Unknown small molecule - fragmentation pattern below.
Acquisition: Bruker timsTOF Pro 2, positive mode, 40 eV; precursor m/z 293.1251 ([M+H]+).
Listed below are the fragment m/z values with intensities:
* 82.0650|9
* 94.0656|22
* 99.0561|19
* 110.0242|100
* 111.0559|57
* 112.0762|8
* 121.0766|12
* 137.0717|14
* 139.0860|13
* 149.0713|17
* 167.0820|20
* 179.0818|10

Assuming [M+H]+, subtracting the adduct gives 293.1251 - 1.0073 = 292.1178 Da for the neutral.
There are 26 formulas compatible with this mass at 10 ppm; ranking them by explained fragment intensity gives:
C13H16N4O4 +2.3 ppm, 100%
C12H19F2N2O2P +8.9 ppm, 100%
C8H17ClN8O2 +5.2 ppm, 94%
C10H17FN4O5 -1.6 ppm, 91%
C11H21N2O5P -3.4 ppm, 91%
Coverage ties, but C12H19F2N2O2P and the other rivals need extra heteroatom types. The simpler C13H16N4O4 is right (+2.3 ppm; RDBE 8).
Main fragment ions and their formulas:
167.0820 C8H11N2O2+, loss of C5H6N2O2
149.0713 C8H9N2O+, loss of C5H8N2O3
139.0860 C7H11N2O+, loss of C6H6N2O3
137.0717 C7H9N2O+, loss of C6H8N2O3
111.0559 C5H7N2O+, loss of C8H10N2O3
110.0242 C5H4NO2+, loss of C8H13N3O2
99.0561 C4H7N2O+, loss of C9H10N2O3
Match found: C13H16N4O4 / Cc1conc1C(=O)NC1COCC1Oc1cnn(C)c1
No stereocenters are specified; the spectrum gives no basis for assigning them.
